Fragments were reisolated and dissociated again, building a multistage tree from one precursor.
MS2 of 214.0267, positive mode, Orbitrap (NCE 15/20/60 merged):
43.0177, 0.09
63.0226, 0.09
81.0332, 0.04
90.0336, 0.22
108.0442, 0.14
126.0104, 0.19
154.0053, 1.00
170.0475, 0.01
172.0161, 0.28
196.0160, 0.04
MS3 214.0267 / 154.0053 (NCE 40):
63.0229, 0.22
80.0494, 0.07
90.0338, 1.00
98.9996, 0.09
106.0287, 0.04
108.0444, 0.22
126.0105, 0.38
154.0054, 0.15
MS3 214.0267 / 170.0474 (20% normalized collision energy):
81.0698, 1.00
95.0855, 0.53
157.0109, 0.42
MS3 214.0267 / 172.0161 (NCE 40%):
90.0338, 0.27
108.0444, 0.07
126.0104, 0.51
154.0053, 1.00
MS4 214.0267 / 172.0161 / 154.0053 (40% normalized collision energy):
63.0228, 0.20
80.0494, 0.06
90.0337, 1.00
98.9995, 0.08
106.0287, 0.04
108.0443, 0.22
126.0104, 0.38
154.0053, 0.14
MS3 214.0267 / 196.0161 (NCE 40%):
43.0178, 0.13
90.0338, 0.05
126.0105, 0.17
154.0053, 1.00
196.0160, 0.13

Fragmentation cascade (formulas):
C9H9ClNO3+, minus C2H4O2 gives C7H5ClNO+
C9H9ClNO3+, minus C2H2O gives C7H7ClNO2+, minus H2O gives C7H5ClNO+
C9H9ClNO3+, minus H2O gives C9H7ClNO2+
ADDUCT: [M+H]+
FORMULA: C9H8ClNO3
SMILES: CC(=O)Nc1c(Cl)cccc1C(=O)O
NAME: 2-(acetylamino)-3-chlorobenzoic acid
